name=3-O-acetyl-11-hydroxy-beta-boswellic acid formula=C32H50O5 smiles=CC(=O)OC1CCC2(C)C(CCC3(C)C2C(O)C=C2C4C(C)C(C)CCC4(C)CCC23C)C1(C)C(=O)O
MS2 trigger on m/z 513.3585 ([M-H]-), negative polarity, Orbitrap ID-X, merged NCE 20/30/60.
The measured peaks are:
59.013	100
267.028	12
268.036	13
283.060	20
399.127	11
